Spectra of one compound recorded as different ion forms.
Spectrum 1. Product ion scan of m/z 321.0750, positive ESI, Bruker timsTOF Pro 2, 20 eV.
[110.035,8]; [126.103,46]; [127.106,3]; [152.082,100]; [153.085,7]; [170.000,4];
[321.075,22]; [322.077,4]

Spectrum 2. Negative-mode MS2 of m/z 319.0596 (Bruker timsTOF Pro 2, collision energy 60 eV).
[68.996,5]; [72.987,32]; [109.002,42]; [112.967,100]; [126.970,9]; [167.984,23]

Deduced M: 320.0677 from 321.0750 as [M+H]+; 320.0669 from 319.0596 as [M-H]-.
formula: C10H11F3N6OS
fragments: from the [M-H]- precursor, 167.984 C3HF3N3S-; 68.996 CF3-
name: 3-(1-propyl-1H-pyrazol-4-yl)-1-[5-(trifluoromethyl)-1,3,4-thiadiazol-2-yl]urea
smiles: CCCn1cc(NC(=O)Nc2nnc(C(F)(F)F)s2)cn1
